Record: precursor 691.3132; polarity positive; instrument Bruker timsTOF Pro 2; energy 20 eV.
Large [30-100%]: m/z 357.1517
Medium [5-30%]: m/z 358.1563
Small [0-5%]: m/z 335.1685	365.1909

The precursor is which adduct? [2M+Na]+
Which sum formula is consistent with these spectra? C14H21F3N4O2
What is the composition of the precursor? C28H42F6N8NaO4+
